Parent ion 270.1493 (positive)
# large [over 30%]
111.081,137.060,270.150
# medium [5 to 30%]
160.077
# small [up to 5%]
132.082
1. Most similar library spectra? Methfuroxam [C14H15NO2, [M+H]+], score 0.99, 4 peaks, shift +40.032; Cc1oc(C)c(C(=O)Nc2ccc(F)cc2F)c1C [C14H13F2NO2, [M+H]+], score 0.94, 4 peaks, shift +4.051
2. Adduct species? [M+H]+
3. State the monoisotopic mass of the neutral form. 269.1416
4. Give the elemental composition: C17H19NO2
5. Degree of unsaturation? 9
6. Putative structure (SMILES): Cc1oc(C)c(C(=O)Nc2ccc3c(c2)CCC3)c1C
7. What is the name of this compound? N-(2,3-dihydro-1H-inden-5-yl)-2,4,5-trimethylfuran-3-carboxamide
8. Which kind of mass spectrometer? Bruker timsTOF Pro 2
9. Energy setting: 20 eV
10. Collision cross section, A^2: 167.8
